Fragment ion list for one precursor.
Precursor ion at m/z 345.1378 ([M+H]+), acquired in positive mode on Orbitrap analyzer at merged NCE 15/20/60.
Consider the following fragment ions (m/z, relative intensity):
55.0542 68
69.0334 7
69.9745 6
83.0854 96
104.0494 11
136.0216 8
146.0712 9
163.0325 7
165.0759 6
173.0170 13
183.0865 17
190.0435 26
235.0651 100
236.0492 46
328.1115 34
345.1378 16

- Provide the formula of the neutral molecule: C17H20N4O2S
- Putative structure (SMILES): NC(=O)c1nc(Nc2ccccc2)sc1NC(=O)C1CCCCC1
